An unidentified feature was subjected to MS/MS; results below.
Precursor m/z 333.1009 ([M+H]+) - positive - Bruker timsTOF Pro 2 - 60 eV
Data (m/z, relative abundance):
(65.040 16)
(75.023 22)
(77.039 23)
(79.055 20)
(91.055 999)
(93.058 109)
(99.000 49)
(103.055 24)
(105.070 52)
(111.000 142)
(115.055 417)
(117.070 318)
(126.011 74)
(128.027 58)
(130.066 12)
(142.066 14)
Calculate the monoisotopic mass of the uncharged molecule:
332.0928
What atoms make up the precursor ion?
C17H18ClN2O3+
Fragment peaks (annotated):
117.070 C9H9+; 115.055 C9H7+; 111.000 C6H4Cl+; 93.058 C6H7N+; 91.055 C7H7+
Fragment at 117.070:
C9H9+
Lost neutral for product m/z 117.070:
C8H9ClN2O3
Which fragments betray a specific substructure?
91.055 = benzyl/tropylium, 77.039 = phenyl
What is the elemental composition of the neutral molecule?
C17H17ClN2O3
Unsaturation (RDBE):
10
Predicted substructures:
amide; alcohol; benzene ring; aryl chloride
Enter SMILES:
O=C(Nc1cccc(Cl)c1)C(=O)NC(CO)Cc1ccccc1
